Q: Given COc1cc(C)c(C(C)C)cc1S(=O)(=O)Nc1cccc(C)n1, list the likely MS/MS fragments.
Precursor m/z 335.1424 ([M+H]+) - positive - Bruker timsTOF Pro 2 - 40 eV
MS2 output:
LARGE (>30%) | 105.070 [C8H9+] 121.065 [C8H9O+]
MEDIUM (5-30%) | 77.039 [C6H5+] 91.054 [C7H7+] 93.070 [C7H9+] 108.068 [C6H8N2+] 109.066 133.065 133.102 [C10H13+] 148.089 [C10H12O+] 149.097 [C10H13O+] 179.107
CCS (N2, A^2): 180.2
